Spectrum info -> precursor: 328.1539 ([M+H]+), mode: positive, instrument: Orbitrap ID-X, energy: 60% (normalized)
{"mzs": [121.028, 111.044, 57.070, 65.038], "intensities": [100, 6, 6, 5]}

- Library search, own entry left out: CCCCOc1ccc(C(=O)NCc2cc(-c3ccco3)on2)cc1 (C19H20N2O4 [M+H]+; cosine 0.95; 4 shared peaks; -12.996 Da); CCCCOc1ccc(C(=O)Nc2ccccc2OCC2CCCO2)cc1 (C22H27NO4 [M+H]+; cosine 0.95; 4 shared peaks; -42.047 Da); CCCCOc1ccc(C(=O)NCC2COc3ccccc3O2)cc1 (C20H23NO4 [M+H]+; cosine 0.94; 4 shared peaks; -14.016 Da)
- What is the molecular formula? C19H21NO4
- Assign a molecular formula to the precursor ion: C19H22NO4+
- Substructure-indicative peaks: 57.070 = butyl cation
- Functional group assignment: ester; amide; methoxy; benzene ring
- Structure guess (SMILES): COC(=O)c1ccccc1NC(=O)c1ccc(OCC(C)C)cc1
